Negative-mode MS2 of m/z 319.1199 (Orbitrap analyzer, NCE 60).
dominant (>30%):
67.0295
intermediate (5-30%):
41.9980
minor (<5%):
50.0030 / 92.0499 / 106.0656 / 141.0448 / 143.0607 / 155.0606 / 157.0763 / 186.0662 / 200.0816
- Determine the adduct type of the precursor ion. [M-H]-
- Possible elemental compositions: C10H17F5N4O2 (0.0 ppm), C14H21FO7 (+0.1 ppm), C18H16N4O2 (-0.5 ppm), C13H17ClN8 (+2.2 ppm), C9H22ClFN4O5 (+2.8 ppm); 27 CHNOPSFCl formulas within 5 ppm
- Suggest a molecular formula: C18H16N4O2
- Which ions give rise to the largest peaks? 67.0295 C3H3N2-; 41.9980 CNO-
- Diagnostic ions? 41.9980 = cyanate
- SMILES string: c1cccc(NC(=O)c2nc[nH]c2C(=O)Nc2ccc(C)cc2)c1
